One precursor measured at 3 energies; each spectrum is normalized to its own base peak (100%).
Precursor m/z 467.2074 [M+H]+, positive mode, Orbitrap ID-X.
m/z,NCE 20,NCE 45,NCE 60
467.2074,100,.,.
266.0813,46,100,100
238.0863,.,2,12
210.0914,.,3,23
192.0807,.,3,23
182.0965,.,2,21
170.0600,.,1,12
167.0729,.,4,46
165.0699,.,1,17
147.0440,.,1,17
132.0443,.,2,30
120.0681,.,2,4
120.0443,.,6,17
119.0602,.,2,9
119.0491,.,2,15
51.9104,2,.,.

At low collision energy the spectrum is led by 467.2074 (C28H27N4O3+); at high energy, 266.0813 (C16H12NO3+) takes over.
- What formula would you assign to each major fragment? 266.0813 C16H12NO3+; 238.0863 C15H12NO2+; 210.0914 C14H12NO+; 192.0807 C14H10N+; 182.0965 C13H12N+; 170.0600 C11H8NO+; 167.0729 C12H9N+; 147.0440 C9H7O2+
- Elemental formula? C28H26N4O3
- Can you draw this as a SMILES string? O=C(Nc1cccc(C(=O)N2CCC(c3c[nH]c4ncccc34)CC2)c1)C1Cc2ccccc2O1
